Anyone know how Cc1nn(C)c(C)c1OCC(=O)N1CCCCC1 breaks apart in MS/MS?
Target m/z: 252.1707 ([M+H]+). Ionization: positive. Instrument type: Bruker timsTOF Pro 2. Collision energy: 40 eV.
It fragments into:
70.066 21
84.081 100
85.053 4
86.097 10
97.078 11
98.061 14
98.097 64
99.068 7
109.076 27
111.091 4
112.077 50
123.093 11
125.072 32
126.079 18
126.092 16
128.107 8
139.087 9
149.072 9
183.151 5
